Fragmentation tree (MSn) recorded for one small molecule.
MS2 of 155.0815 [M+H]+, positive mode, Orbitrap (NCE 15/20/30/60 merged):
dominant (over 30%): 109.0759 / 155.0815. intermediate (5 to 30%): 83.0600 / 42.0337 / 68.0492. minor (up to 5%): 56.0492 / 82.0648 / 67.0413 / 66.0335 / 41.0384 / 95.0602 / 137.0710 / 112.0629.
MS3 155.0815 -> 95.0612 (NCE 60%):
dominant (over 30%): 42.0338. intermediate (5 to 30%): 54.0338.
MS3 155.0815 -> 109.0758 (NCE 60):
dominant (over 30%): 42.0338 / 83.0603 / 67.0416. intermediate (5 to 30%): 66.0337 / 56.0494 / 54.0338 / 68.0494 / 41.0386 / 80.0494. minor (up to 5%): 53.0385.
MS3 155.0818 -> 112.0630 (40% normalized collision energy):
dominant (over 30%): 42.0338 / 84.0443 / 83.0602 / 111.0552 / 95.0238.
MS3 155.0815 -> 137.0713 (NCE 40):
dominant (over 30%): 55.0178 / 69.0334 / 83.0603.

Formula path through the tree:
C7H11N2O2+ -(C2H4O2)-> C5H7N2+
C7H11N2O2+ -(CH2O2)-> C6H9N2+
C7H11N2O2+ -(C2H3O)-> C5H8N2O+
C7H11N2O2+ -(H2O)-> C7H9N2O+
{"formula": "C7H10N2O2", "smiles": "Cc1ccnn1C(C)C(=O)O", "name": "2-(5-methyl-1H-pyrazol-1-yl)propanoic acid"}
